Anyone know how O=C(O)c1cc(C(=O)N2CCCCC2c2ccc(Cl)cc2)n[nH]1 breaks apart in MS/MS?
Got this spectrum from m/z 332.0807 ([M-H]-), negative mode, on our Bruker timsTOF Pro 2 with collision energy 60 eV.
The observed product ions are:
65.999 [82]
108.045 [37] [C6H6NO-]
110.035 [36] [C4H4N3O-]
114.035 [39] [C8H4N-]
134.038 [27]
135.057 [82] [C7H7N2O-]
150.011 [100] [C8H5ClN-]
150.998 [43]
176.082 [61] [C9H10N3O-]
178.007 [43] [C9H5ClNO-]
219.031 [33]
271.063 [33] [C15H12ClN2O-]
